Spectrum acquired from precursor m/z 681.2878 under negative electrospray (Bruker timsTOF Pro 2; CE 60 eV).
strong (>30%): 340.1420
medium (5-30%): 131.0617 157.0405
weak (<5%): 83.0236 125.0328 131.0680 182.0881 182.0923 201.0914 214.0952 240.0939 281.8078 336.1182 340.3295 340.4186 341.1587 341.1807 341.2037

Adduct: [2M-H]-
Neutral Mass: 341.1488
Formula: C17H19N5O3
Fragments: 340.1420 C17H18N5O3-; 182.0923 C8H12N3O2-; 157.0405 C9H5N2O-; 131.0617 C8H7N2-
Groups: amide; benzene ring; morpholine; pyrazole
Smiles: C(=O)(Cc1ccc2cn[nH]c2c1)N1CC(C)OC(c2nnc(C)o2)C1
